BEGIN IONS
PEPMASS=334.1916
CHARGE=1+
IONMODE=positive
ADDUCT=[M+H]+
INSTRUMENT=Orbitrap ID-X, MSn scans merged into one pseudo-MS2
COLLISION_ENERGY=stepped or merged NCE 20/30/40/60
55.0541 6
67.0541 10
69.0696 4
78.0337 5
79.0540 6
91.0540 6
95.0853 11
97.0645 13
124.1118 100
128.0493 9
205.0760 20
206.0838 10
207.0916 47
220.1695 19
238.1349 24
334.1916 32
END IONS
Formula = C18H24FN3O2
Fragments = 238.1349 C12H17FN3O+, 220.1695 C14H22NO+, 124.1118 C8H14N+, 97.0645 C6H9O+, 95.0853 C7H11+, 79.0540 C6H7+, 67.0541 C5H7+, 55.0541 C4H7+
Smiles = CC1(C)CC1C(=O)N1CC2CCCC2(COc2ncc(F)cn2)C1
